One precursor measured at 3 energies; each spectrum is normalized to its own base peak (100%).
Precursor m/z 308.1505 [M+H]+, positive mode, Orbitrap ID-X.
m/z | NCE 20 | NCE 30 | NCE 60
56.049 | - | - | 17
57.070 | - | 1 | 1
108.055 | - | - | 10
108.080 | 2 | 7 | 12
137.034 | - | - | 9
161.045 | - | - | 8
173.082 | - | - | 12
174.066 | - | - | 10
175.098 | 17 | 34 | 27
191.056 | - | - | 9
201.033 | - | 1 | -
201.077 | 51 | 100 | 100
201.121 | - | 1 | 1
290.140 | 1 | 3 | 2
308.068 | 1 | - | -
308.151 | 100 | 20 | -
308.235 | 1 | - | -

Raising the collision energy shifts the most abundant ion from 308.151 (C17H18N5O+) to 201.077 (C10H9N4O+).
Main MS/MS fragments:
201.077 C10H9N4O+, 175.098 C9H11N4+, 173.082 C9H9N4+, 108.080 C7H10N+
Neutral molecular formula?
C17H17N5O
State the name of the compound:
3-{2-CYCLOPROPYL-[1,2,4]TRIAZOLO[1,5-A]PYRIDIN-8-YL}-1-(4-METHYLPHENYL)UREA
Tentative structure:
Cc1ccc(NC(=O)Nc2cccn3nc(C4CC4)nc23)cc1
